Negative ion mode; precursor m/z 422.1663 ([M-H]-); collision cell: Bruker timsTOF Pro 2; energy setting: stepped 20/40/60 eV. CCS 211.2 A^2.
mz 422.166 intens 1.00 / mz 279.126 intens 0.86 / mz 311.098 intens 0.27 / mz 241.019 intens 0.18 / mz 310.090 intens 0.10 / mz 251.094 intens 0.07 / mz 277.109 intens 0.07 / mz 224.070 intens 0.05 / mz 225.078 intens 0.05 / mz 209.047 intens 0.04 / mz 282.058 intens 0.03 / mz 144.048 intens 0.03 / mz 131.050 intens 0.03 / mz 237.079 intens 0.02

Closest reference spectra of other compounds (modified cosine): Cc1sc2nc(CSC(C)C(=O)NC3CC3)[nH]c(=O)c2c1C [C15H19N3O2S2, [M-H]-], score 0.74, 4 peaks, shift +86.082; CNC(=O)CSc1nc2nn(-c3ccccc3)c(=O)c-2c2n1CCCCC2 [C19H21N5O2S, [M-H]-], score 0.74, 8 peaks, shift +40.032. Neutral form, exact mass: 423.1729. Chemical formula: C22H25N5O2S. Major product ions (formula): 311.098 C16H15N4OS-; 279.126 C16H15N4O-; 241.019 C11H5N4OS-. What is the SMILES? O=C1CCC(CSc2nc3nn(-c4ccccc4)c(=O)c-3c3n2CCCCC3)CN1.
